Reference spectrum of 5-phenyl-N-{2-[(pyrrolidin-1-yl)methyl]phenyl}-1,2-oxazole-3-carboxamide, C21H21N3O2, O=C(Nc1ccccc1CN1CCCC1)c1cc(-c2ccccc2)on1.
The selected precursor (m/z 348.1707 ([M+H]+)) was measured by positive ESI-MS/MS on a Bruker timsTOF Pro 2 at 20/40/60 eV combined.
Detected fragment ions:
	72.082=3
	77.040=9
	91.055=19
	105.035=17
	106.066=5
	132.045=27
	206.088=3
	218.085=8
	219.093=18
	229.077=8
	231.092=4
	232.100=3
	234.080=9
	247.088=61
	249.103=14
	277.098=54
	348.171=100
CCS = 187.9
